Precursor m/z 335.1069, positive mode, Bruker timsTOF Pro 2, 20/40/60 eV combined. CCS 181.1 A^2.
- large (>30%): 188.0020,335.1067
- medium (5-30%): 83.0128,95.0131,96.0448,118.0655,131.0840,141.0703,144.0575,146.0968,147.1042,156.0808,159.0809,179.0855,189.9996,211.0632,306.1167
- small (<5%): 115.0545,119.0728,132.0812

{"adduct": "[M+H]+", "candidate_formulas": "C16H16ClFN4O (-0.1 ppm), C16H18N2O4S (+2.7 ppm), C11H24FO6PS (-5.7 ppm); 90 CHNOPSFCl formulas within 10 ppm", "formula": "C16H18N2O4S", "smiles": "CCc1cccc2c1N(C(=O)c1coc(S(=O)(=O)NC)c1)CC2"}
